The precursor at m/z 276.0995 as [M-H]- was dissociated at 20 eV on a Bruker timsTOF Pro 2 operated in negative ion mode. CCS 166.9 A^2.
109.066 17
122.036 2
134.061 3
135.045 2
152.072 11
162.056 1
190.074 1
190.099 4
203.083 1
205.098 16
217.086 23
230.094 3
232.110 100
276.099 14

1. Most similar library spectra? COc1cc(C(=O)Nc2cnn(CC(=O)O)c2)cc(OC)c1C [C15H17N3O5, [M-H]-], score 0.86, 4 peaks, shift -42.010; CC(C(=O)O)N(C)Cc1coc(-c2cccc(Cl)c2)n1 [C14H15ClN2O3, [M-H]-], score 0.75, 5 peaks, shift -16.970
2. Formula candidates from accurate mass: C13H15N3O4 (+1.9 ppm), C10H19ClF3NO2 (+4.1 ppm), C14H16FN3S (+6.8 ppm); 21 CHNOPSFCl formulas within 10 ppm
3. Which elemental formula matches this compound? C13H15N3O4
4. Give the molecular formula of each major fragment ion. 232.110 C12H14N3O2-; 152.072 C8H10NO2-; 109.066 C7H9O-
5. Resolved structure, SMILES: c1(C(=O)Nc2cnn(CC(=O)O)c2)c(C)oc(C)c1C
